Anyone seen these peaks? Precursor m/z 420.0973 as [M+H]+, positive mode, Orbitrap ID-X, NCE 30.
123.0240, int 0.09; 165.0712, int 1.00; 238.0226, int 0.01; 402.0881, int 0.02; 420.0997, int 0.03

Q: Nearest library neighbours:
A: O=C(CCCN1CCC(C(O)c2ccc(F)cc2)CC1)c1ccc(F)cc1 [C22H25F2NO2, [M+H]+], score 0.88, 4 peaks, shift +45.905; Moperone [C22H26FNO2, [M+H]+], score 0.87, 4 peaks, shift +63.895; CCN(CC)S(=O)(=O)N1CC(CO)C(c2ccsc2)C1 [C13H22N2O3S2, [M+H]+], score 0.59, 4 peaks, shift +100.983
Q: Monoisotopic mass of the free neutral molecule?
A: 419.0896
Q: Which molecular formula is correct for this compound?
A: C21H23BrFNO2
Q: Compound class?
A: Organic oxygen compounds > Organooxygen compounds > Carbonyl compounds
Q: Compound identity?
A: bromperidol
Q: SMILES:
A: O=C(CCCN1CCC(O)(c2ccc(Br)cc2)CC1)c1ccc(F)cc1
